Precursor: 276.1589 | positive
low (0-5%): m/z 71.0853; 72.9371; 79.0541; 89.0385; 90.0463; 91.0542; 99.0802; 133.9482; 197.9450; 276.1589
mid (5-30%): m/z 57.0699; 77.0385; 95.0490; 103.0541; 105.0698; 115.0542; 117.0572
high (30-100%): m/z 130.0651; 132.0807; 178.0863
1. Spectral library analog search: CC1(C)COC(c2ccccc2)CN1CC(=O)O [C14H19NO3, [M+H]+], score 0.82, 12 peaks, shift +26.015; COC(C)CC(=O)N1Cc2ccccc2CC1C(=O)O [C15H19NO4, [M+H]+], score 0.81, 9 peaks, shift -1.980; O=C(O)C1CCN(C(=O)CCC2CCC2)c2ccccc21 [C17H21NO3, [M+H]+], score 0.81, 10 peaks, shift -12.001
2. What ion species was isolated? [M+H]+
3. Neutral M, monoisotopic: 275.1521
4. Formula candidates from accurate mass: C16H21NO3 (-1.9 ppm), C11H21F4NO2 (+2.8 ppm), C9H21N7OS (-4.4 ppm); 7 CHNOPSFCl formulas within 5 ppm
5. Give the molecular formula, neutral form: C16H21NO3
6. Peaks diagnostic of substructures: 77.0385 = phenyl, 57.0699 = butyl cation
7. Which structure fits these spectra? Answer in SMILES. CC(C)(C)CC(=O)N1Cc2ccccc2CC1C(=O)O
8. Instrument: Orbitrap ID-X, MSn scans merged into one pseudo-MS2
9. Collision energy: NCE 15/20/40/60 merged
